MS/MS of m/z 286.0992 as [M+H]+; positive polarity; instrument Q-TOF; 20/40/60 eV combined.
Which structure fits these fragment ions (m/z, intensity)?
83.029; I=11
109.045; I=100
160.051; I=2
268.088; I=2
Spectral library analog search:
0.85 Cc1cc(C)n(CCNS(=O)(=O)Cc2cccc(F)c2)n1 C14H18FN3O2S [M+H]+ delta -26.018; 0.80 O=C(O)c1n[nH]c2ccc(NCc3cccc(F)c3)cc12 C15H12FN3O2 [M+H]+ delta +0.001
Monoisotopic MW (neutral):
285.0914
What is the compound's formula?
C15H12FN3O2
Fragmentation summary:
109.045 C7H6F+
Diagnostic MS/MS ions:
109.045 = fluorobenzyl
Report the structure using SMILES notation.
O=C(O)c1n[nH]c2ccc(NCc3ccc(F)cc3)cc12
